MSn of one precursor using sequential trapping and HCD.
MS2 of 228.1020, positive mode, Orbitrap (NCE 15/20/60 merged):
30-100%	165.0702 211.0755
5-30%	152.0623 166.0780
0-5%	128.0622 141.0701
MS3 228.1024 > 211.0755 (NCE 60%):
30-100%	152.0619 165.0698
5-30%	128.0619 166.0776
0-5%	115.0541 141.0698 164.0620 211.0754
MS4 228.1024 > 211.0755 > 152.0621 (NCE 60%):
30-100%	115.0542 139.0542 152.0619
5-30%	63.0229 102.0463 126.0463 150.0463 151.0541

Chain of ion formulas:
C14H14NO2+ -(H3N)-> C14H11O2+ -(C2H3O2)-> C12H8+
1. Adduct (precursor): [M+H]+
2. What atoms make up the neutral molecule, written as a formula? C14H13NO2
3. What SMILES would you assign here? NCc1ccc(-c2cccc(C(=O)O)c2)cc1
